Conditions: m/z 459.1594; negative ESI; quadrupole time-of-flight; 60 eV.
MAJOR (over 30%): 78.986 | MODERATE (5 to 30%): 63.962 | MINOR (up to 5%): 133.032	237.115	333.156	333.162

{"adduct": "[M+HCOO]-", "candidate_formulas": "C22H26N2O4S (-0.3 ppm), C25H22F4O (+1.3 ppm), C15H20F2N8O4 (+8.8 ppm); 157 CHNOPSFCl formulas within 10 ppm", "formula": "C22H26N2O4S", "fragments": "133.032 C5H9O2S-; 78.986 CH3O2S-; 63.962 O2S-", "smiles": "Cc1cccc(CNC(=O)c2ccc(C(=O)N3CCCC(S(C)(=O)=O)C3)cc2)c1"}
